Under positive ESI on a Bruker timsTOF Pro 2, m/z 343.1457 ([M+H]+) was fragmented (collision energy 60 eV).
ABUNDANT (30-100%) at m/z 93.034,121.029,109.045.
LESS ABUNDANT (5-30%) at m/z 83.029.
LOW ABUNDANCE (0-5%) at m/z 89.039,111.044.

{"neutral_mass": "342.1380", "precursor_ion": "C19H20FN2O3+", "fragments": "121.029 C7H5O2+, 109.045 C7H6F+, 93.034 C6H5O+", "diagnostic_ions": "109.045 = fluorobenzyl", "formula": "C19H19FN2O3", "rdbe": "11", "groups": "amide; phenol; benzene ring; piperazine; aryl fluoride", "smiles": "O=C(Cc1ccc(F)cc1)N1CCN(C(=O)c2cccc(O)c2)CC1"}
